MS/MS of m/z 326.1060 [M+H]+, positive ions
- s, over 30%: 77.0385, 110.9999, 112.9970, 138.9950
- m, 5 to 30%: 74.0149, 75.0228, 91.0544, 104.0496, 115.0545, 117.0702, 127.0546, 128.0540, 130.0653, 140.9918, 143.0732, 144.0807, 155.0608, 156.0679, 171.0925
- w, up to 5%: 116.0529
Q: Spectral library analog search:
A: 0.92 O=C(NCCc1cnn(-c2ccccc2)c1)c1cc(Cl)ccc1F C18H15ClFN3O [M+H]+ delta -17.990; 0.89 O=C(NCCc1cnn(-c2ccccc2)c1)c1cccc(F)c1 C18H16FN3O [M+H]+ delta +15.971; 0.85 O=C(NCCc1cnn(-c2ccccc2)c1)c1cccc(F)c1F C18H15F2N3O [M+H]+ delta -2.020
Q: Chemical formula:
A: C18H16ClN3O
Q: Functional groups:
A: amide, benzene ring, pyrazole, aryl chloride
Q: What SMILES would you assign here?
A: O=C(NCCc1cnn(-c2ccccc2)c1)c1ccccc1Cl
Q: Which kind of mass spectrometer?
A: Bruker timsTOF Pro 2
Q: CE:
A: 60 eV
Q: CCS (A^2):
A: 173.3
